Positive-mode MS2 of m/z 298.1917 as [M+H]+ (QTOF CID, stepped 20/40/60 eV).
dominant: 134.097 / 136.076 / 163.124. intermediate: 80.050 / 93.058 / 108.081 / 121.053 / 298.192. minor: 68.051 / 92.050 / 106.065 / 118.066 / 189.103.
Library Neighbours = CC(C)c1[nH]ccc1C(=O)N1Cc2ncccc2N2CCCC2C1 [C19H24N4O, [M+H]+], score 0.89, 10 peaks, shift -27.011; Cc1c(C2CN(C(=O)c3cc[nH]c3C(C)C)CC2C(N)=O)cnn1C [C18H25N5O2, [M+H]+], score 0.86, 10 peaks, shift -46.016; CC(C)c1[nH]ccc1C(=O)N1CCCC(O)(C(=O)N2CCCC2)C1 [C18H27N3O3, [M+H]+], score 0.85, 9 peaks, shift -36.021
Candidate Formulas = C10H25ClFN7 (+0.1 ppm), C18H23N3O (+1.0 ppm), C16H28NO2P (-4.5 ppm), C11H28N3O4P (+9.0 ppm); 15 CHNOPSFCl formulas within 10 ppm
Formula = C18H23N3O
Fragments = 163.124 C10H15N2+; 136.076 C8H10NO+; 134.097 C9H12N+
Rdbe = 9
Groups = amide, pyridine, piperidine
Smiles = CC(C)c1[nH]ccc1C(=O)N1CCCC(c2ccccn2)C1
